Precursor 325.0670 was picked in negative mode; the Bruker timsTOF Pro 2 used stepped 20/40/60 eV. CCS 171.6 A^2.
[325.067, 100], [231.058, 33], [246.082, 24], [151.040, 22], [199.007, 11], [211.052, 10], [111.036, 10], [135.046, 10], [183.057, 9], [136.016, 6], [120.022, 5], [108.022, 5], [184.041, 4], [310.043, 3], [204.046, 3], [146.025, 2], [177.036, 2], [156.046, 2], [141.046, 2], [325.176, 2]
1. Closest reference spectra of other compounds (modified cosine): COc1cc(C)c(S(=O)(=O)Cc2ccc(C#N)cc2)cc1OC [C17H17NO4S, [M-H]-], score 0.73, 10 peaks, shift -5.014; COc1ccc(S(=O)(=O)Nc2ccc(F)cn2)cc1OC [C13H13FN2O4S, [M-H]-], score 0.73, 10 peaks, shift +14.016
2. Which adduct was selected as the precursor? [M-H]-
3. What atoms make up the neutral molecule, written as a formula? C14H15FN2O4S
4. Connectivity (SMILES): COc1cc(C)c(S(=O)(=O)Nc2ccc(F)cn2)cc1OC
5. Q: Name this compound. N-(5-fluoropyridin-2-yl)-4,5-dimethoxy-2-methylbenzene-1-sulfonamide
